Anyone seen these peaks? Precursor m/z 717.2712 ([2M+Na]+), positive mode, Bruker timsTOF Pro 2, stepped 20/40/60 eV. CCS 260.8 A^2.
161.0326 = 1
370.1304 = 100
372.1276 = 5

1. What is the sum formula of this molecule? C18H22ClN3O2
2. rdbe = 9
3. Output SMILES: Cc1ocnc1CNC(=O)N1CCC(C)(c2ccc(Cl)cc2)CC1
